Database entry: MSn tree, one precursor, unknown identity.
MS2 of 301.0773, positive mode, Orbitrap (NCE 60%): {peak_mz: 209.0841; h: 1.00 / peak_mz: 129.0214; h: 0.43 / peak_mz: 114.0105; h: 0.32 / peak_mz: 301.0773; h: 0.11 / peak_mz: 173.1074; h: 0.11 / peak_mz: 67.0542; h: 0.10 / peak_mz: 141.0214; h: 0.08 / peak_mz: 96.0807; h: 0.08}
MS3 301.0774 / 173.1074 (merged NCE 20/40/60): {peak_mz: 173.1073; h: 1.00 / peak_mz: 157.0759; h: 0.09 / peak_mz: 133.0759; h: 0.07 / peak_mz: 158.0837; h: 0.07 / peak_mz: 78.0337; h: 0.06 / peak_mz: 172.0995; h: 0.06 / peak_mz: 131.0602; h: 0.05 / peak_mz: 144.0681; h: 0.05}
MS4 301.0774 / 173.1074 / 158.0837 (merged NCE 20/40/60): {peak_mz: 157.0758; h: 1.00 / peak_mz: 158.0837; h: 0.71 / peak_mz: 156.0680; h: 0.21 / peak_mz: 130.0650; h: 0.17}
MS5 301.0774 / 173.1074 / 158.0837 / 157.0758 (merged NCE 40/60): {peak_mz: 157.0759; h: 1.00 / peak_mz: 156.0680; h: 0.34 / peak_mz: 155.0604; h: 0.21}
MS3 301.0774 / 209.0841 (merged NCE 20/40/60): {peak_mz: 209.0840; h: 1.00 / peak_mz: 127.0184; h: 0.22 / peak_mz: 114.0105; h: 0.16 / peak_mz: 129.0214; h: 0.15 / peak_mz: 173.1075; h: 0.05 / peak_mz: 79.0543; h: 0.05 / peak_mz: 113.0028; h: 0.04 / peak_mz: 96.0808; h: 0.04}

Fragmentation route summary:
C13H18ClN2O2S+, minus C2H5ClO2S gives C11H13N2+, minus CH3 gives C10H10N2+, minus H gives C10H9N2+
C13H18ClN2O2S+, minus C2H4O2S gives C11H14ClN2+
Ionized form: [M+H]+
Chemical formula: C13H17ClN2O2S
Write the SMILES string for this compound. c1cc(N2CCCC3(CCS(=O)(=O)C3)C2)c(Cl)cn1
